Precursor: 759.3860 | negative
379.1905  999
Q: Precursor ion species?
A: [2M-H]-
Q: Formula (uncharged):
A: C20H24N6O2
Q: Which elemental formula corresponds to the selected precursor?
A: C40H47N12O4-
Q: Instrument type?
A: Bruker timsTOF Pro 2
Q: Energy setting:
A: 20 eV
Q: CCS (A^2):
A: 270.0
